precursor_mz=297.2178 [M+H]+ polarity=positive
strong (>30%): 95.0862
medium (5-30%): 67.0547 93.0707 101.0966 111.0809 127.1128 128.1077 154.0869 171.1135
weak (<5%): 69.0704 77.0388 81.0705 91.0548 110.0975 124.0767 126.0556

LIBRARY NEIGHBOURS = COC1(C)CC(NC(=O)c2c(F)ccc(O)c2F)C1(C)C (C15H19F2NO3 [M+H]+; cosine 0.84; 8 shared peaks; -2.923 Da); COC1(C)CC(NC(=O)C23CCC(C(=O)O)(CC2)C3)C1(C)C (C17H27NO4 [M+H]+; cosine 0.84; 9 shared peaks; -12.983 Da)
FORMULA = C16H28N2O3
FRAGMENTS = 171.1135 C8H15N2O2+; 154.0869 C8H12NO2+; 128.1077 C7H14NO+; 127.1128 C8H15O+; 101.0966 C6H13O+; 95.0862 C7H11+; 93.0707 C7H9+; 67.0547 C5H7+
GROUPS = methoxy; urea; pyrrolidine
SMILES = C1CC2(CCN(C(=O)NC3CC(C)(OC)C3(C)C)C2)CO1
INSTRUMENT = Bruker timsTOF Pro 2
COLLISION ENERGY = 40 eV
CCS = 177.4
